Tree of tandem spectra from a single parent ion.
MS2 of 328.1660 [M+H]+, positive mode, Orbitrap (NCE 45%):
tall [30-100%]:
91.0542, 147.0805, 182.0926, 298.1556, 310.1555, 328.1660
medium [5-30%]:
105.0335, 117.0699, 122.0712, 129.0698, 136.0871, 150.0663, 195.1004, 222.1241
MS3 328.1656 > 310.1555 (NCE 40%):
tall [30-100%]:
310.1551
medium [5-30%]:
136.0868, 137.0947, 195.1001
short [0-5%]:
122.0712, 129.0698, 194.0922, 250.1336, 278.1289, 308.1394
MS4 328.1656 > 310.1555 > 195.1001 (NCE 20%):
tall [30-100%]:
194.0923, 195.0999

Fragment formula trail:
C18H22N3O3+ -(H2O)-> C18H20N3O2+ -(C9H7)-> C9H13N3O2+
Suggest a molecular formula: C18H21N3O3. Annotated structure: COC(=O)C1CCc2nnc(C3OCCC3c3ccccc3)n2C1.
